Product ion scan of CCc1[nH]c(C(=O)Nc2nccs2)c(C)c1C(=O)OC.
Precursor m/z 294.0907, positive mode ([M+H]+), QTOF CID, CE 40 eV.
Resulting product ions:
**over 30%** 194.082
**5 to 30%** 101.017 162.056 134.061 106.066
**up to 5%** 164.072 79.055 107.073 151.063 79.019 138.092 77.040
